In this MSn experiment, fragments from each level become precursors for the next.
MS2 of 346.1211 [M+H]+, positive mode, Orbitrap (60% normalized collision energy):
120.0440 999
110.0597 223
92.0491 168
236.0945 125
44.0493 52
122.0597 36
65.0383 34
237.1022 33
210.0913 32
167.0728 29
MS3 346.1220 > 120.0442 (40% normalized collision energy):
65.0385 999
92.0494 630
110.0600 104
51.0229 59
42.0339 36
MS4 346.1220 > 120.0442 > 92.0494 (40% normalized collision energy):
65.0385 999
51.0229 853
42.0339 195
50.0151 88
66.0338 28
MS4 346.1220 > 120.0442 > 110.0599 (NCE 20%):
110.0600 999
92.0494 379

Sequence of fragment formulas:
C17H20N3O3S+ -(C10H14N2O2S)-> C7H6NO+ -(CO)-> C6H6N+
- Proposed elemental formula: C17H19N3O3S
- Which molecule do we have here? N,N-dimethyl-1-(6-methylpyridine-3-carbonyl)-2,3-dihydro-1H-indole-6-sulfonamide
- Elucidated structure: O=S(=O)(c1ccc2c(c1)N(C(=O)c1ccc(C)nc1)CC2)N(C)C
